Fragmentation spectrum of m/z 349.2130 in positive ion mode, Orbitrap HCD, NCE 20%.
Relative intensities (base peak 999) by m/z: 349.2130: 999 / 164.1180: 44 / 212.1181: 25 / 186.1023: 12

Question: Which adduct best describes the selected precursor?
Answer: [M+H]+
Question: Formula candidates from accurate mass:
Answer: C20H24N6 (-1.5 ppm), C22H27F3 (-2.2 ppm), C17H33O5P (-2.4 ppm); 14 CHNOPSFCl formulas within 5 ppm
Question: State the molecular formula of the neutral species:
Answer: C20H24N6
Question: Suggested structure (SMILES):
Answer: Cc1nc(C)c(C)c(N2CCN(c3nc4ccccc4nc3C)CC2)n1
